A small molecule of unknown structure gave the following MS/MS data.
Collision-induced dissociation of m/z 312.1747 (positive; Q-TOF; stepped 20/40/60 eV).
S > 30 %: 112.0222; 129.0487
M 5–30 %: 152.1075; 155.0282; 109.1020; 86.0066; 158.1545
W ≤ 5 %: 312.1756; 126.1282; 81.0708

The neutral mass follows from [M+H]+ as 312.1747 - 1.0073 = 311.1674 Da.
Formula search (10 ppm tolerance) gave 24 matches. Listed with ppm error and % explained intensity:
C12H26FN3O3S -1.5 ppm, 37%
C15H25N3O2S +2.2 ppm, 99%
C10H26ClN7S +4.9 ppm, 38%
C8H22FN9OS +7.1 ppm, 91%
C10H23F2N7S -9.5 ppm, 85%
Assigned: C15H25N3O2S; ppm error +2.2; rings + double bonds 5.
Can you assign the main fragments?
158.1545 C9H20NO+, loss of C6H6N2OS
155.0282 C6H7N2OS+, loss of C9H19NO
152.1075 C9H14NO+, loss of C6H12N2OS
129.0487 C5H9N2S+, loss of C10H17NO2
112.0222 C5H6NS+, loss of C10H20N2O2
109.1020 C8H13+, loss of C7H13N3O2S
86.0066 C3H4NS+, loss of C12H22N2O2
Fragments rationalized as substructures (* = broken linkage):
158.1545 *NCC1(CCOC)CCCC1
155.0282 *C(=O)NC(C)c1nccs1
152.1075 *CCC1(CNC(*)=O)CCCC1
129.0487 *NC(C)c1nccs1
The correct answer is 3-{[1-(2-methoxyethyl)cyclopentyl]methyl}-1-[1-(1,3-thiazol-2-yl)ethyl]urea, C15H25N3O2S, SMILES COCCC1(CNC(=O)NC(C)c2nccs2)CCCC1.
